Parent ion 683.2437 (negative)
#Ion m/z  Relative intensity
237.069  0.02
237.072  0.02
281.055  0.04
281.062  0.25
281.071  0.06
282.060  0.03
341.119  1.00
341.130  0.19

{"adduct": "[2M-H]-", "neutral_mass": "342.1249", "formula": "C15H22N2O5S", "precursor_ion": "C30H43N4O10S2-", "groups": "ester; amide; sulfonamide; benzene ring", "smiles": "CC(C)NS(=O)(=O)c1cccc(C(=O)NCC(=O)OC(C)C)c1", "name": "propan-2-yl 2-({3-[(propan-2-yl)sulfamoyl]phenyl}formamido)acetate", "instrument": "Bruker timsTOF Pro 2", "collision_energy": "40 eV", "ccs": "244.4"}
